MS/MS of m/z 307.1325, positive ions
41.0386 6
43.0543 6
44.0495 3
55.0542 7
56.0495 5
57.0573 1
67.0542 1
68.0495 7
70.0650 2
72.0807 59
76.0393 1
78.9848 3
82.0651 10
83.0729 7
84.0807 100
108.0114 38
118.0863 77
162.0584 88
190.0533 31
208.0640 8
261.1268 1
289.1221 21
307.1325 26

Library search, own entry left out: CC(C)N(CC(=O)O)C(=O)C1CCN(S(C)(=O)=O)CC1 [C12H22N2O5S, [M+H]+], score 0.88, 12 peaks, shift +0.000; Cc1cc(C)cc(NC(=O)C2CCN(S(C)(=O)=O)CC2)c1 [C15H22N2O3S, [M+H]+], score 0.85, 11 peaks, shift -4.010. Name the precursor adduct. [M+H]+. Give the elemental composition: C12H22N2O5S. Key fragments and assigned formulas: 162.0584 C6H12NO2S+, 118.0863 C5H12NO2+, 108.0114 C2H6NO2S+, 84.0807 C5H10N+, 72.0807 C4H10N+. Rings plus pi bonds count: 3. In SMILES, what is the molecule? N(CCC)(CC(=O)O)C(=O)C1CCN(S(C)(=O)=O)CC1. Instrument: Orbitrap ID-X, MSn scans merged into one pseudo-MS2. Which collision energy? stepped or merged NCE 15/20/40/60.
